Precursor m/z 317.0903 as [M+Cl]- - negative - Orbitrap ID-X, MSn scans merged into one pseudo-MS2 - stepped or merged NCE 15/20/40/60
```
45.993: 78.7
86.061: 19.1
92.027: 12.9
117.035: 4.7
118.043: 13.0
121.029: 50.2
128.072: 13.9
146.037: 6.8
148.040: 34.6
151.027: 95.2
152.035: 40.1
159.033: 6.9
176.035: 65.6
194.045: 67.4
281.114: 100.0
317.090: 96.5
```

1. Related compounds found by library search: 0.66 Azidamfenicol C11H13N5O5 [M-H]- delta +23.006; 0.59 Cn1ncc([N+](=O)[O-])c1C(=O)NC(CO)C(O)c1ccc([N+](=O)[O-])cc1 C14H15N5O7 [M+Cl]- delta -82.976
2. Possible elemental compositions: C8H19ClN6O3 (+0.6 ppm), C11H20F2N2O2S (-1.6 ppm), C13H18N2O5 (-2.4 ppm); 11 CHNOPSFCl formulas within 5 ppm
3. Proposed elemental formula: C13H18N2O5
4. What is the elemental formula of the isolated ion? C13H18ClN2O5-
5. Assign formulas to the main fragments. 281.114 C13H17N2O5-; 194.045 C9H8NO4-; 176.035 C9H6NO3-; 152.035 C7H6NO3-; 148.040 C8H6NO2-; 121.029 C7H5O2-; 86.061 C4H8NO-; 45.993 NO2-
6. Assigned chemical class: Benzene and substituted derivatives
7. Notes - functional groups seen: amide, alcohol, nitro, benzene ring
8. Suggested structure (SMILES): c1(C(O)C(CO)NC(=O)C(C)C)ccc([N+](=O)[O-])cc1
9. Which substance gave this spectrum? Corynecin III
